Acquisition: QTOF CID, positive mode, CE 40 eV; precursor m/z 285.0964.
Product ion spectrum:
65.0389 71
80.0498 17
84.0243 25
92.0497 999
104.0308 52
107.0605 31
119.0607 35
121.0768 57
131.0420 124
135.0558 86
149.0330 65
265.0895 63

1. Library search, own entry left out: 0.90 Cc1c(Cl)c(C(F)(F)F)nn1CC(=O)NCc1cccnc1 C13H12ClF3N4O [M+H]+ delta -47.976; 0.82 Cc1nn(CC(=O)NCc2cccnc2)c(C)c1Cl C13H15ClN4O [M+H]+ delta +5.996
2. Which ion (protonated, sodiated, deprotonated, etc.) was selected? [M+H]+
3. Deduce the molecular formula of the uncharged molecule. C12H11F3N4O
4. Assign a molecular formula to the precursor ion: C12H12F3N4O+
5. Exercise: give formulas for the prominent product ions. 265.0895 C12H11F2N4O+; 149.0330 C5H4F3N2+; 135.0558 C7H7N2O+; 131.0420 C5H5F2N2+; 92.0497 C6H6N+
6. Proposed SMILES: O=C(Cn1ccc(C(F)(F)F)n1)NCc1cccnc1
